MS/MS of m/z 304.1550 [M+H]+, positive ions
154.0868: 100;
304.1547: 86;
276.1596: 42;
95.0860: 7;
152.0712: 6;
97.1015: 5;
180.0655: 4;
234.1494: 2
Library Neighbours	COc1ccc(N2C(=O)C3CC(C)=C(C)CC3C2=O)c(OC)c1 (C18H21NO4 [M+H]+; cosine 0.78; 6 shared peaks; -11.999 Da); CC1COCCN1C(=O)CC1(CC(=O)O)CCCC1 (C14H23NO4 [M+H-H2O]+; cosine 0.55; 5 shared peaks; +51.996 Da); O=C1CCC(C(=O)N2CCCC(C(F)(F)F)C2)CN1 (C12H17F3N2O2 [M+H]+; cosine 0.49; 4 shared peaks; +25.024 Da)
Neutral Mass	303.1471
Formula	C17H21NO4
Smiles	COc1ccc(N2C(=O)CC3(CCCCC3)C2=O)c(OC)c1
Name	2-(2,4-dimethoxyphenyl)-2-azaspiro[4.5]decane-1,3-dione
Instrument	Bruker timsTOF Pro 2
Collision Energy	20 eV
Ccs	170.0
